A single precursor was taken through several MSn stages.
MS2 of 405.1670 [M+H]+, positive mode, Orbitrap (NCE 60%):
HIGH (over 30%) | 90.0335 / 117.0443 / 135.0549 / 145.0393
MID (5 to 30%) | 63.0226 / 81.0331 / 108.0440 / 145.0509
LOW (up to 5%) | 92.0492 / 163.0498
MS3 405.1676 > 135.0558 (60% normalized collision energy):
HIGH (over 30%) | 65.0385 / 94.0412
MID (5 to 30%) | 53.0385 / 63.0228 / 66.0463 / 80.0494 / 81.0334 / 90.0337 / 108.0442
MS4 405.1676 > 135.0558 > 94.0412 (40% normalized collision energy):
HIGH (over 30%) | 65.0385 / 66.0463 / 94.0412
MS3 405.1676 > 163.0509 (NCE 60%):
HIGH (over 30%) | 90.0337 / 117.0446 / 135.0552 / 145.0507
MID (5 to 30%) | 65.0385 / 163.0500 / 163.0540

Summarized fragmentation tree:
C21H21N6O3+ -(C14H14N4O2)-> C7H7N2O+ -(CHN2)-> C6H6O+
C21H21N6O3+ -(C13H14N4O)-> C8H7N2O2+
- what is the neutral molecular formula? C21H20N6O3
- Report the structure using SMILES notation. O=C1COCC(CC2CN(C(=O)c3cccc(-n4cnnn4)c3)c3ccccc32)N1
